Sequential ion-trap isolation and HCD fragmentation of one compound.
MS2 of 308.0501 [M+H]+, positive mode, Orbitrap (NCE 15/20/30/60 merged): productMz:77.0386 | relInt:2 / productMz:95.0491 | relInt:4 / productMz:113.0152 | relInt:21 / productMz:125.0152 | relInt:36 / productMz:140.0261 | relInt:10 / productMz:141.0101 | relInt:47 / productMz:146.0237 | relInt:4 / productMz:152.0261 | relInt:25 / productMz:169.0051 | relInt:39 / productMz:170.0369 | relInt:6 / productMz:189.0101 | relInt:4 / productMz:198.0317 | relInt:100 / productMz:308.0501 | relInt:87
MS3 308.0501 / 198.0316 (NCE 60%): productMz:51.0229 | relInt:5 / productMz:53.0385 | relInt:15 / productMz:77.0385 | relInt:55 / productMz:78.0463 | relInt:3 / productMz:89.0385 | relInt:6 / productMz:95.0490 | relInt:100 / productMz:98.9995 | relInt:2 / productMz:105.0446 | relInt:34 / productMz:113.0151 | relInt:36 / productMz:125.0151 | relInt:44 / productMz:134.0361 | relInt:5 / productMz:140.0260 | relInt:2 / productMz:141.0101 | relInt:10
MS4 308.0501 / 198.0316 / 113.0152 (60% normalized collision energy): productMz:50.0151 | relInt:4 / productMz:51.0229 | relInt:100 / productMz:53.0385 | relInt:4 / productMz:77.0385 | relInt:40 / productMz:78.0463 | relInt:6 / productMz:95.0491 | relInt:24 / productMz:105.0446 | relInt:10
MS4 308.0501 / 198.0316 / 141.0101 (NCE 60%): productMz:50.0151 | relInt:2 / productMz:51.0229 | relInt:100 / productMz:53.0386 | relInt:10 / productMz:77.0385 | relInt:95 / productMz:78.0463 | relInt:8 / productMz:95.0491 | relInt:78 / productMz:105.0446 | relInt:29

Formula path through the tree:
C15H15ClNO2S+, minus C6H6S gives C9H9ClNO2+, minus C3H3NO2 gives C6H6Cl+
C15H15ClNO2S+, minus C6H6S gives C9H9ClNO2+, minus C2H3NO gives C7H6ClO+
Formula: C15H14ClNO2S
Name: clopidogrel carboxylic acid
Smiles: O=C(O)C(c1ccccc1Cl)N1CCc2sccc2C1
